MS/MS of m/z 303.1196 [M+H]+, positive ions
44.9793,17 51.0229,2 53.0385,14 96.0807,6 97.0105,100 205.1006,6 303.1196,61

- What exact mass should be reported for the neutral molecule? 302.1123
- What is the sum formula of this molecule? C13H22N2O2S2
- Annotated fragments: 205.1006 C8H17N2O2S+; 97.0105 C5H5S+; 96.0807 C6H10N+; 53.0385 C4H5+; 44.9793 CHS+
- rdbe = 4
- SMILES: C1(CNS(=O)(=O)CC)CCN(Cc2ccsc2)CC1
- Instrument: Orbitrap ID-X, MSn scans merged into one pseudo-MS2
- Collision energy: merged NCE 20/30/40/60
